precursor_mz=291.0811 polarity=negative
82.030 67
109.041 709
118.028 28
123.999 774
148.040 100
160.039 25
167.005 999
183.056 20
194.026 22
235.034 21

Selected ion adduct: [M-H]-
Formula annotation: C14H16N2O3S
MS2 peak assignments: 167.005 C7H5NO2S-, 123.999 C6H4OS-, 109.041 C5H5N2O-
Give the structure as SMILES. Cc1noc(C)c1CNC(=O)c1ccc(S(C)=O)cc1
Name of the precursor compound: N-[(3,5-dimethyl-1,2-oxazol-4-yl)methyl]-4-methanesulfinylbenzamide
Instrument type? Bruker timsTOF Pro 2
CE: 40 eV
CCS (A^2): 173.1
